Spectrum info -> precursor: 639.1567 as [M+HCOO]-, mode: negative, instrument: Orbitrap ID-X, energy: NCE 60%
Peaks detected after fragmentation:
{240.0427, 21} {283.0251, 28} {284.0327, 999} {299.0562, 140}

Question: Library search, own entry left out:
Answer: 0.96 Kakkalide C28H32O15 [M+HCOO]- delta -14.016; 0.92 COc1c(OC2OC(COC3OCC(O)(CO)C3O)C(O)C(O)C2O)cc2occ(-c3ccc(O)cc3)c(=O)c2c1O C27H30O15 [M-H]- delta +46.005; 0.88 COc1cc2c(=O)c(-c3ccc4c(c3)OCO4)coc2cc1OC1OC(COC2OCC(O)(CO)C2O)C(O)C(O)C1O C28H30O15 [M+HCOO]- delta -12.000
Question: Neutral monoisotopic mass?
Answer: 594.1585
Question: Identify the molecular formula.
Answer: C27H30O15
Question: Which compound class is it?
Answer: Phenylpropanoids and polyketides > Isoflavonoids
Question: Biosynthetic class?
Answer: Shikimates and Phenylpropanoids > Isoflavonoids
Question: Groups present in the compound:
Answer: phenol; alcohol; methoxy; glycoside; benzene ring
Question: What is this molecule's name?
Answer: Tectorigenin 7-O-xylosylglucoside
Question: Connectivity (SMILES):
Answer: C1(COC2OCC(O)C(O)C2O)OC(Oc2cc3occ(-c4ccc(O)cc4)c(=O)c3c(O)c2OC)C(O)C(O)C1O
Question: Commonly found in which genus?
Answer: Pueraria
